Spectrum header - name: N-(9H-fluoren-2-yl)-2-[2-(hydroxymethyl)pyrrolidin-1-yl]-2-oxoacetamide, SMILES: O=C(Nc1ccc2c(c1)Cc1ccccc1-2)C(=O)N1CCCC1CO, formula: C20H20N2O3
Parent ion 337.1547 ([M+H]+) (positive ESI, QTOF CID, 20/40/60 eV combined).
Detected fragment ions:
|m/e|Abund|
|---:|---:|
|84.0810|100|
|85.0652|11|
|128.0709|20|
|165.0703|9|
|180.0812|23|
|182.0967|30|
|319.1450|29|
|337.1555|11|
Collision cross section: 188.4
